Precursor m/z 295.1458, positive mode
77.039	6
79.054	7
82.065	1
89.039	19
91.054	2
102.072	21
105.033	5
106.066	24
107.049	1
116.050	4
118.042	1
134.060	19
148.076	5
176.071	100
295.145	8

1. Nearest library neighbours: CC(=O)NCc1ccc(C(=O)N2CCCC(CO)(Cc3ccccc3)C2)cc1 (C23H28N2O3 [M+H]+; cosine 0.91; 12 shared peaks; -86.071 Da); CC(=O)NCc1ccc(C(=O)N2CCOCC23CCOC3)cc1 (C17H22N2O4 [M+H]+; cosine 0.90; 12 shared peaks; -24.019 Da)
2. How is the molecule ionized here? [M+H]+
3. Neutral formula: C15H19FN2O3
4. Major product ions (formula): 148.076 C9H10NO+, 134.060 C8H8NO+, 106.066 C7H8N+, 105.033 C7H5O+, 102.072 C5H9FN+, 89.039 C7H5+, 79.054 C6H7+, 77.039 C6H5+
5. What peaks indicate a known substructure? 105.033 = benzoyl; 77.039 = phenyl
6. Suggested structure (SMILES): c1(CNC(C)=O)ccc(C(=O)N2CC(F)CC2CO)cc1
7. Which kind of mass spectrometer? Bruker timsTOF Pro 2
8. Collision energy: stepped 20/40/60 eV
9. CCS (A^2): 172.2
